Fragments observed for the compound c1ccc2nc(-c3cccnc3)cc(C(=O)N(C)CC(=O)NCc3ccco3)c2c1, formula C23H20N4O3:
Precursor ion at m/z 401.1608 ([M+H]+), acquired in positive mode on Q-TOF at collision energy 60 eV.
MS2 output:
81.0336 7 C5H5O+
128.0495 6 C9H6N+
151.0547 4
178.0650 4
205.0763 100 C14H9N2+
220.0995 2
233.0717 3 C15H9N2O+
234.1024 2 C15H12N3+
